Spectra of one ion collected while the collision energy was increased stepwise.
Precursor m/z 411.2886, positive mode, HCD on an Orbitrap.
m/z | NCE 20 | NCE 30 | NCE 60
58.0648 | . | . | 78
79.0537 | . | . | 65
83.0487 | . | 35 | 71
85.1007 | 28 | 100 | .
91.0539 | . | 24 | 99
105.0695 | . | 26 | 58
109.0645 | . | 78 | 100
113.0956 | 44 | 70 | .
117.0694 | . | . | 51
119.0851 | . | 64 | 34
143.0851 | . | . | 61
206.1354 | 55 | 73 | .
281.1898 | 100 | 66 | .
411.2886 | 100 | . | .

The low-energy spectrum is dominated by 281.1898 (C20H25O+), the high-energy spectrum by 109.0645 (C7H9O+).
Adduct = [M+H]+
Fragments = 281.1898 C20H25O+, 143.0851 C11H11+, 119.0851 C9H11+, 117.0694 C9H9+, 113.0956 C7H13O+, 109.0645 C7H9O+, 105.0695 C8H9+, 91.0539 C7H7+
Formula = C27H38O3
Smiles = C#CC1(OC(=O)CCCCCC)CCC2C3CCC4=CC(=O)CCC4C3CCC21C
Name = norethisteroneenanthate
